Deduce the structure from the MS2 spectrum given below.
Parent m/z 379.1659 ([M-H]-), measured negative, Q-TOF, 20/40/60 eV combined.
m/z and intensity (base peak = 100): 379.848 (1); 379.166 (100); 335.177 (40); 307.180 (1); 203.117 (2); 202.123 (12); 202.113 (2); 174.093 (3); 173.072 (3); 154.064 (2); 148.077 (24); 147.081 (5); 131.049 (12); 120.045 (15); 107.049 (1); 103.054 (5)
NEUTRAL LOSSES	CO2 (carbon dioxide) to 335.177
FORMULA	C22H24N2O4
SMILES	O=C(O)c1ccc(CCC(=O)NC2CCN(C(=O)c3ccccc3)CC2)cc1
